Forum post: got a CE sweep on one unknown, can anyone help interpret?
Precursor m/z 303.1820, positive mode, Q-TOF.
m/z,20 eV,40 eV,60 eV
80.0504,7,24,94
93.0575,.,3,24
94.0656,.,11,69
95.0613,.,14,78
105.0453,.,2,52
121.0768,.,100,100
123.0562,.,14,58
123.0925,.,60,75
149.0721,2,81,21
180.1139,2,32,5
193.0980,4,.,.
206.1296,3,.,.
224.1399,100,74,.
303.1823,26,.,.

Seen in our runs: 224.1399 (C11H18N3O2+) tops the low-energy scan, 121.0768 (C7H9N2+) tops the high-energy scan.
Adduct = [M+H]+
Fragments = 224.1399 C11H18N3O2+, 180.1139 C9H14N3O+, 149.0721 C8H9N2O+, 123.0925 C7H11N2+, 123.0562 C6H7N2O+, 121.0768 C7H9N2+, 105.0453 C6H5N2+, 95.0613 C5H7N2+
Formula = C16H22N4O2
Smiles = c12nn(C)c(C(=O)N(C)Cc3ccc[nH]3)c1CC(C)OC2C
